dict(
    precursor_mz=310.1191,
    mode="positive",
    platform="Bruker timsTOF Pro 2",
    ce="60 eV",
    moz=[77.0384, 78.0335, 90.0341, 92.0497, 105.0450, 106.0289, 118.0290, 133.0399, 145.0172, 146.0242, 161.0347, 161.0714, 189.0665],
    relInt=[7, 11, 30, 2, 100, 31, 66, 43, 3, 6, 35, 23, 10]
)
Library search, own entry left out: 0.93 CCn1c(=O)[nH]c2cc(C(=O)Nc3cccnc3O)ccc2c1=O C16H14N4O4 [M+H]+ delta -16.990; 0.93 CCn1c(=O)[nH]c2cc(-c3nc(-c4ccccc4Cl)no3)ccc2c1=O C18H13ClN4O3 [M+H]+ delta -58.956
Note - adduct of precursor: [M+H]+
Formulas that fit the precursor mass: C17H15N3O3 (+1.6 ppm), C11H21Cl2N5O (-1.6 ppm), C15H20NO4P (-3.8 ppm), C12H15F4N3O2 (+5.8 ppm), C12H21FNO5P (-7.5 ppm); 40 CHNOPSFCl formulas within 10 ppm
Formula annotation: C17H15N3O3
What's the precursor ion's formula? C17H16N3O3+
Top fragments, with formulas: 161.0347 C8H5N2O2+, 133.0399 C7H5N2O+, 118.0290 C7H4NO+
Assigned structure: C(C)n1c(=O)[nH]c2cc(C(=O)Nc3ccccc3)ccc2c1=O
